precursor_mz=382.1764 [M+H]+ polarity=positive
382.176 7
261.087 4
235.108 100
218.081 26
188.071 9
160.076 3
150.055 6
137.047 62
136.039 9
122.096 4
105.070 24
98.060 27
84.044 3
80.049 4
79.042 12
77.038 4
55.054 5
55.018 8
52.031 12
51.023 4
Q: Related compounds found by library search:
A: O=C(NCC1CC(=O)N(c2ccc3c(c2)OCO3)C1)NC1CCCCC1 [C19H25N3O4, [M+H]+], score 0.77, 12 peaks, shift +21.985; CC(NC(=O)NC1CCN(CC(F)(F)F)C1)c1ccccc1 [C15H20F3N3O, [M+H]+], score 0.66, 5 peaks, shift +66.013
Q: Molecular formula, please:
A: C21H23N3O4
Q: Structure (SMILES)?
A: O=C(NCCc1ccccc1)NCC1CC(=O)N(c2ccc3c(c2)OCO3)C1
Q: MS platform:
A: Orbitrap ID-X, MSn scans merged into one pseudo-MS2
Q: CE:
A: merged NCE 15/20/30/40/60
